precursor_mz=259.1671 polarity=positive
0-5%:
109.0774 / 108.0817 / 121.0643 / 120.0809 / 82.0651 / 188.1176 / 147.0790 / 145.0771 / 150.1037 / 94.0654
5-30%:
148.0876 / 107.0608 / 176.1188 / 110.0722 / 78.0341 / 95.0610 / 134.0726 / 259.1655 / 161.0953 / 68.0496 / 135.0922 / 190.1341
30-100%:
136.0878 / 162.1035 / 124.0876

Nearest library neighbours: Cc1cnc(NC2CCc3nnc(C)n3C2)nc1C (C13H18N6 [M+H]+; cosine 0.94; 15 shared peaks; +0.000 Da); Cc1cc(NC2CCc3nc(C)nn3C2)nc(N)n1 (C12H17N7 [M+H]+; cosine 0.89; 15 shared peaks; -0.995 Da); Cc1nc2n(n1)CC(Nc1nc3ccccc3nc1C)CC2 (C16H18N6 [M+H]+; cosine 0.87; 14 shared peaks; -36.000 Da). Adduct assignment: [M+H]+. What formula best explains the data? C13H18N6. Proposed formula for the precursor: C13H19N6+. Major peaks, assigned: 176.1188 C10H14N3+; 162.1035 C9H12N3+; 148.0876 C8H10N3+; 136.0878 C7H10N3+; 124.0876 C6H10N3+; 110.0722 C5H8N3+; 107.0608 C6H7N2+; 78.0341 C5H4N+. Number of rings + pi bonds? 8. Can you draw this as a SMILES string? Cc1cc(C)nc(NC2CCc3nc(C)nn3C2)n1. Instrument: Bruker timsTOF Pro 2. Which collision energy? 40 eV. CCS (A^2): 164.6.
